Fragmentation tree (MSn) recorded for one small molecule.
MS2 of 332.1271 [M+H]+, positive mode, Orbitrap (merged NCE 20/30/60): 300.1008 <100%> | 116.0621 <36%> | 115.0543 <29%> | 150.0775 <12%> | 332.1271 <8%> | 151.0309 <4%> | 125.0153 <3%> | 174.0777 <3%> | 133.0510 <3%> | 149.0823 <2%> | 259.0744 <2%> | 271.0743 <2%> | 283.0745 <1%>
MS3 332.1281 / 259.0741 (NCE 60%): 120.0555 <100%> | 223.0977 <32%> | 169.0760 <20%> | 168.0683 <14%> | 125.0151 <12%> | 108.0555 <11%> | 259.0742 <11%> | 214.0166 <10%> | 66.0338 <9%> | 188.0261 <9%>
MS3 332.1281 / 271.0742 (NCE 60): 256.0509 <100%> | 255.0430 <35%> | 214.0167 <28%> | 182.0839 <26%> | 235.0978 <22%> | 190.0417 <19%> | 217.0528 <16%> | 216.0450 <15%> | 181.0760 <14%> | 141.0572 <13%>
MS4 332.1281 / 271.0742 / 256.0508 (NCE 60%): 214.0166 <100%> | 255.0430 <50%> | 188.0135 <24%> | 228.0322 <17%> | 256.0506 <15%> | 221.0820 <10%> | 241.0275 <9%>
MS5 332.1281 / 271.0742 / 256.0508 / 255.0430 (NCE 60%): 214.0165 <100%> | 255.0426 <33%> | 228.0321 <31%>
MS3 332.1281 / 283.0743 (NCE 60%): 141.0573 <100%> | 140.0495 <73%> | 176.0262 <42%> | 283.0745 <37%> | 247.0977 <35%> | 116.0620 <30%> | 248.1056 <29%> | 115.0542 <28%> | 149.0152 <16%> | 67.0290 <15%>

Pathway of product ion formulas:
C16H19ClN5O+, minus C2H7NO gives C14H12ClN4+, minus CH3 gives C13H9ClN4+, minus H gives C13H8ClN4+
C16H19ClN5O+, minus CH7NO gives C15H12ClN4+
{"formula": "C16H18ClN5O", "smiles": "COC(C)(CNc1ncnc2c1cnn2C)c1cccc(Cl)c1"}
